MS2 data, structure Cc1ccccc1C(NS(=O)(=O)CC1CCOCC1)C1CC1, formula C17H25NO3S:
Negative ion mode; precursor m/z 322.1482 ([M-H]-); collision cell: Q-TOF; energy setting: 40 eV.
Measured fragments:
63.9631/13 O2S-, 78.9733/6 HNO2S-, 79.9811/40 H2NO2S-, 178.0542/100 C6H12NO3S-, 179.0648/2
Ion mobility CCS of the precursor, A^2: 176.1
